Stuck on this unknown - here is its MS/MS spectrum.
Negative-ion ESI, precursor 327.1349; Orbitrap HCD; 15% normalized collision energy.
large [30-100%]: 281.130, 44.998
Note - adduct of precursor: [M+HCOO]-
Which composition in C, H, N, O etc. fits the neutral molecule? C17H18N2O2
Inferred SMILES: Cc1cccc(-c2cncc(C(=O)NC3CCOC3)c2)c1
